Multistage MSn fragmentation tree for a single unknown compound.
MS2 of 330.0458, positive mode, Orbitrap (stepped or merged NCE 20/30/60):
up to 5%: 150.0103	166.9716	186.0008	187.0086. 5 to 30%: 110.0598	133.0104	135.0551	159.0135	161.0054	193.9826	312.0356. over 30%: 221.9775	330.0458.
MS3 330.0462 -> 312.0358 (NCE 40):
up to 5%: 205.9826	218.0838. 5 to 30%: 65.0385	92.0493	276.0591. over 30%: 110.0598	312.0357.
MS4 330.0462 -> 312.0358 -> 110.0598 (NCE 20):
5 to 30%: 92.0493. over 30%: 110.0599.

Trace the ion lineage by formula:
C16H13ClN3OS+ -(H2O)-> C16H11ClN3S+
1. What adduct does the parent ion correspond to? [M+H]+
2. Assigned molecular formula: C16H12ClN3OS
3. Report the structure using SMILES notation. O=C(NCc1ccccn1)c1sc(Cl)nc1-c1ccccc1
